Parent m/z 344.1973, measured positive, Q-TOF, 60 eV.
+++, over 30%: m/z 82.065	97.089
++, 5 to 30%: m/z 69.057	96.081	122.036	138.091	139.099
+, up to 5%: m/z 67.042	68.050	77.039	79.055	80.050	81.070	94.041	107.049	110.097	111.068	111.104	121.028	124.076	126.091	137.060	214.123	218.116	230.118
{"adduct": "[M+H]+", "formula": "C19H25N3O3", "smiles": "C(Oc1ccccc1OC)C(=O)N1CCCCC1Cn1cc(C)cn1"}
